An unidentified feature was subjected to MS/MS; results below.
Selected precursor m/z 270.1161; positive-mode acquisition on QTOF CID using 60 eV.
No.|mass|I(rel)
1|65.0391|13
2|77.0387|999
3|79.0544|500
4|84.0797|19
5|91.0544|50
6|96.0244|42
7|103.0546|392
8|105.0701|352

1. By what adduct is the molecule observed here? [M+H]+
2. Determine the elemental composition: C13H19NO3S
3. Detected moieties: sulfonamide, benzene ring
4. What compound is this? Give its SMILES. Cc1ccc(S(=O)(=O)NCC2CCCO2)cc1C
